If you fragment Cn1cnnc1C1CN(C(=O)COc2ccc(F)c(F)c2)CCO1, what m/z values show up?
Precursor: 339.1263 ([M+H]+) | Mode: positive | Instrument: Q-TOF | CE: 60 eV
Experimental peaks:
# Large (> 30 %)
112.0513; 113.0204 [C6H3F2+]; 84.0562 [C3H6N3+]; 110.0718 [C5H8N3+]; 115.0363 [C6H5F2+]
# Medium (5–30 %)
108.0562; 137.0834; 95.0299; 143.0315 [C7H5F2O+]; 141.0266; 98.0605 [C5H8NO+]; 85.0527; 97.0642; 125.0833; 151.0623; 98.0713 [C4H8N3+]; 127.0373 [C6H7O3+]; 124.0515; 122.0721; 99.0684
CCS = 167.8
